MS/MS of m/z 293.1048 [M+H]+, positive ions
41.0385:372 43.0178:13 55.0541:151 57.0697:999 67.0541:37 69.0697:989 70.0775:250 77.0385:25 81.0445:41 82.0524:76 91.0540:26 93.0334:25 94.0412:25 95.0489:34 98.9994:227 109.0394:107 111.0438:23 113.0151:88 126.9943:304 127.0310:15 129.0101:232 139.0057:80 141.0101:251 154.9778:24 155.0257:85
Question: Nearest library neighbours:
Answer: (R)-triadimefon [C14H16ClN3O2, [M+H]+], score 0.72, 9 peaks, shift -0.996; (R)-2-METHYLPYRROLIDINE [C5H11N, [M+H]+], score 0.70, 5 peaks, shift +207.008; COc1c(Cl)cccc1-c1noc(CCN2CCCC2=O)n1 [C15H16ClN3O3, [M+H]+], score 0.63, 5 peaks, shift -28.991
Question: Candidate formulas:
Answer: C15H17ClN2O2 (-1.1 ppm), C6H19ClFN6O2P (-1.5 ppm), C8H16F4N4OS (-2.0 ppm), C7H19Cl2FN6O (-2.1 ppm), C8H17ClN8S (-3.5 ppm); 20 CHNOPSFCl formulas within 5 ppm
Question: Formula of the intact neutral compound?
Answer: C15H17ClN2O2
Question: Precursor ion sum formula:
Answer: C15H18ClN2O2+
Question: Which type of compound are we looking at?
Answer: Benzenoids / Phenol ethers
Question: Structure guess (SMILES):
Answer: CC(C)(C)C(=O)C(Oc1ccc(Cl)cc1)n1ccnc1
Question: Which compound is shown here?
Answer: Climbazole
Question: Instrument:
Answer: Orbitrap ID-X
Question: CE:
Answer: NCE 60%
